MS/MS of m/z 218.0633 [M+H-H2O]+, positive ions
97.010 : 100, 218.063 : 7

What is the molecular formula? C12H13NO2S. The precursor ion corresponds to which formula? C12H12NOS+. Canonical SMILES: c1(C)c(C(=O)O)cc(C)n1Cc1cccs1. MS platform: Orbitrap ID-X. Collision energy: NCE 20%.
